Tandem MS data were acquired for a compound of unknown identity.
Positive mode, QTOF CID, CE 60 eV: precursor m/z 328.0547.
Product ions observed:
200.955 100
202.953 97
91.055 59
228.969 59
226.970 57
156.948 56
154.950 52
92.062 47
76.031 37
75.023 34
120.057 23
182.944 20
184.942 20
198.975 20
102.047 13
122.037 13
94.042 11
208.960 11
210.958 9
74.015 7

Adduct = [M+H]+
Formula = C14H18BrNO3
Smiles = OC1CCN(Cc2cc3c(cc2Br)OCCO3)CC1
